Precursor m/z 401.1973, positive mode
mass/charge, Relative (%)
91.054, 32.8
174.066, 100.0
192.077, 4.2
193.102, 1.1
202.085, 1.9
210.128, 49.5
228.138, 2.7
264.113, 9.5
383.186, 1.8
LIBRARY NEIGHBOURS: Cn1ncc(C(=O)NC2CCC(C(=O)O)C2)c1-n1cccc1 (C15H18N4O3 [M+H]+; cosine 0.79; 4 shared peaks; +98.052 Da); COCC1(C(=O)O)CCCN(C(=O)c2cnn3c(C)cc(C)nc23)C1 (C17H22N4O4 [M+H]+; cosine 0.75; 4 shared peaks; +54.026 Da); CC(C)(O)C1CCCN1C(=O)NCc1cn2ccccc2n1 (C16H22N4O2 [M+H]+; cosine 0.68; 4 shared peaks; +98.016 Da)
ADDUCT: [M+H]+
NEUTRAL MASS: 400.1899
FORMULA: C24H24N4O2
FRAGMENTS: 210.128 C15H16N+; 174.066 C9H8N3O+; 91.054 C7H7+
DIAGNOSTIC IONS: 91.054 = benzyl/tropylium
GROUPS: amide; alcohol; benzene ring; pyridine; imidazole
SMILES: O=C(CCc1nc2ncccc2[nH]1)N(Cc1ccccc1)CC(O)c1ccccc1
INSTRUMENT: Orbitrap ID-X
COLLISION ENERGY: 30% (normalized)
